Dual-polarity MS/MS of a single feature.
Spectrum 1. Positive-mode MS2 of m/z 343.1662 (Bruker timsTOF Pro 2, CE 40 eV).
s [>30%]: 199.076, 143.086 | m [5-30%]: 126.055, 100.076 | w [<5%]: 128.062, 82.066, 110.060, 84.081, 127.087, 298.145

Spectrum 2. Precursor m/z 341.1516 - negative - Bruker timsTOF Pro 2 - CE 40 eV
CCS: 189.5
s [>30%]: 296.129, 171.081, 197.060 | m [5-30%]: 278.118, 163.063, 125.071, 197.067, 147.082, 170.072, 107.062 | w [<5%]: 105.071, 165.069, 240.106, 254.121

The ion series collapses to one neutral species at 342.1589 from 343.1662 as [M+H]+; 342.1589 from 341.1516 as [M-H]-.
1. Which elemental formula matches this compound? C19H22N2O4
2. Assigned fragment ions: from the [M-H]- precursor, 296.129 C18H18NO3-; 278.118 C18H16NO2-; 197.060 C13H9O2-; 171.081 C12H11O-; 163.063 C9H9NO2-
3. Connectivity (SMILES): CCc1ccc(-c2ccc(C(=O)N3CCCC(O)(C(N)=O)C3)o2)cc1
